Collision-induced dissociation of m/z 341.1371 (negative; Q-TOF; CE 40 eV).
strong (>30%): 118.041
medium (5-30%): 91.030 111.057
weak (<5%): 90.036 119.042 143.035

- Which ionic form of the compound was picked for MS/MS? [M-H]-
- Elemental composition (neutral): C16H18N6O3
- Present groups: amide; pyrazole
- Give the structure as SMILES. CCn1cc(OC2COCC2NC(=O)c2cnn3ncccc23)cn1
